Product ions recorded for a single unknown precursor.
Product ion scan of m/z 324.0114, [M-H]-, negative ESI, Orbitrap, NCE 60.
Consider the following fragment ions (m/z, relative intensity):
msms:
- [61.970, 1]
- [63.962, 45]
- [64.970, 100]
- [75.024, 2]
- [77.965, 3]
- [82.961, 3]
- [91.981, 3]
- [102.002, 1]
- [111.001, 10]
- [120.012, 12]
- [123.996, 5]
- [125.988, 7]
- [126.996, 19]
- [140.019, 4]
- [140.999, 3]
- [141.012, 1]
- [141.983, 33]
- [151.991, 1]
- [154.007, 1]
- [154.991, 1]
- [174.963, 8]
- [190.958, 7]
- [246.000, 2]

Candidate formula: C11H13ClFNO5S
Name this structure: 5-chloro-3-[(3-fluoropropyl)sulfamoyl]-2-methoxybenzoic acid
Compound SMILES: COc1c(C(=O)O)cc(Cl)cc1S(=O)(=O)NCCCF
